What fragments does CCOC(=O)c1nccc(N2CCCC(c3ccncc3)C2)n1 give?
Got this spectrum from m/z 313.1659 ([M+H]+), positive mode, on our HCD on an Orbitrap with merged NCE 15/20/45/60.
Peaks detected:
92.0492 4 C6H6N+
96.0554 3
106.0649 3 C7H8N+
108.0554 4 C5H6N3+
117.0571 7 C8H7N+
118.0649 10 C8H8N+
120.0806 22 C8H10N+
122.0711 3 C6H8N3+
130.0650 9 C9H8N+
131.0728 9 C9H9N+
132.0806 3 C9H10N+
144.0807 9 C10H10N+
146.0963 14 C10H12N+
170.0713 3 C10H8N3+
197.0823 9 C11H9N4+
212.1184 3
213.1137 2 C12H13N4+
239.1292 11 C14H15N4+
241.1448 14 C14H17N4+
313.1658 100 C17H21N4O2+
